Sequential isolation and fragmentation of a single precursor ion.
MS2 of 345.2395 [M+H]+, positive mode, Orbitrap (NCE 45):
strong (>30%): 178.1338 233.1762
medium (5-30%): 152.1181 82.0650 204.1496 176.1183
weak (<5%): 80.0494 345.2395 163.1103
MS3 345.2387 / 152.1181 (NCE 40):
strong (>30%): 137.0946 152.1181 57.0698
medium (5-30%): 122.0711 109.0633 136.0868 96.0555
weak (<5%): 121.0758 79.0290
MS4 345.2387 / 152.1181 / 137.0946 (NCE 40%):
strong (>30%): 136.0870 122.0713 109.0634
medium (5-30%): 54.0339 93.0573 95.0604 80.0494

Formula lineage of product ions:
C18H29N6O+, minus C10H15N3O gives C8H14N3+, minus CH3 gives C7H11N3+
{"formula": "C18H28N6O", "smiles": "CC(C)c1noc(CN2CCN(c3ccc(C(C)(C)C)nn3)CC2)n1"}
